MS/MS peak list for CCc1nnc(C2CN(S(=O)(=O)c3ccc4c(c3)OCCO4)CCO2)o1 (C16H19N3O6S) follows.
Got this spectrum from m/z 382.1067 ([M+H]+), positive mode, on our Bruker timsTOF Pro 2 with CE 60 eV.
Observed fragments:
77.038: 71
79.018: 64
79.054: 27
105.034: 21
107.013: 999
135.044: 688
151.040: 81
163.051: 29
CCS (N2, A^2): 186.1
